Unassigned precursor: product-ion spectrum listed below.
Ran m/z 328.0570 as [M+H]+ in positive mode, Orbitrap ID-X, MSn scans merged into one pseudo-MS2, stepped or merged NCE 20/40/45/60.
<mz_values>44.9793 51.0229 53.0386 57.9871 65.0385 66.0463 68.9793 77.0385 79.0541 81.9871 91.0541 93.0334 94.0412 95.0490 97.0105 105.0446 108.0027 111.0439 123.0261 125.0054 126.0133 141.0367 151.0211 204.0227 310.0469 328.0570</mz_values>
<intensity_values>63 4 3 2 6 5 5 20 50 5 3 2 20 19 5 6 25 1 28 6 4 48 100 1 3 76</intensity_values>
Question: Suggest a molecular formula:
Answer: C16H13N3OS2
Question: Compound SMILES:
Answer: CSc1cccc(C(=O)Nc2nc(-c3ccccn3)cs2)c1
